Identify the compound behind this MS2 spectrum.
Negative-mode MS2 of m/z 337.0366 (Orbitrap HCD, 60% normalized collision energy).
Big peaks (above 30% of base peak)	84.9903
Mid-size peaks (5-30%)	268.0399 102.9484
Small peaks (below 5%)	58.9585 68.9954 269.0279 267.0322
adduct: [M-H]-
formula: C16H10ClF3N2O
class: Aminoquinolines and derivatives
smiles: FC(F)(F)Oc1ccc(Nc2ccc3cccc(Cl)c3n2)cc1
